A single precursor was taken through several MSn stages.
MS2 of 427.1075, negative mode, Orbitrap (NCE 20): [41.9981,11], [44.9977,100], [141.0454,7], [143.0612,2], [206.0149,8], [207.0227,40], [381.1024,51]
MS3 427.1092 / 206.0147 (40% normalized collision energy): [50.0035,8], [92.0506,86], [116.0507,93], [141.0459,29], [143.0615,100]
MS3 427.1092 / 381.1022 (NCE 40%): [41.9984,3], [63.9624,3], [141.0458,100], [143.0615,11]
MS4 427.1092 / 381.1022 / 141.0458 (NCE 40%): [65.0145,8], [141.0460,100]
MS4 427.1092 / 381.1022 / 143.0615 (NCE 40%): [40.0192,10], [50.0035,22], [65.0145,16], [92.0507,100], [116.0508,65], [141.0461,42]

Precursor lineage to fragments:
C20H19N4O5S-, minus C11H13N2O3 gives C9H6N2O2S-
C20H19N4O5S-, minus CH2O2 gives C19H17N4O3S-, minus C10H12N2O3S gives C9H5N2-
C20H19N4O5S-, minus CH2O2 gives C19H17N4O3S-, minus C10H10N2O3S gives C9H7N2-
adduct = [M+HCOO]-
formula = C19H18N4O3S
smiles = NC(=O)C1CCN(S(=O)(=O)c2cnn(-c3ccccc3)c2)c2ccccc21
